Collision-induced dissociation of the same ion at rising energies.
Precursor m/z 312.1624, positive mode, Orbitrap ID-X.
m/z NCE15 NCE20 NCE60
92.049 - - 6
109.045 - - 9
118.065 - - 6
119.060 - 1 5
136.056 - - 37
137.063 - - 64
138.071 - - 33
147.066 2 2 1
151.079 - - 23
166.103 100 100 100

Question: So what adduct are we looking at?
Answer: [M+H]+
Question: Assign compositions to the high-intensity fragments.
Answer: 166.103 C10H13FN+; 151.079 C9H10FN+; 138.071 C8H9FN+; 137.063 C8H8FN+; 136.056 C8H7FN+
Question: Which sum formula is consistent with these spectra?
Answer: C17H18FN5
Question: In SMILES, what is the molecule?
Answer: CCc1cc(NC(C)c2nnnn2-c2ccccc2)ccc1F
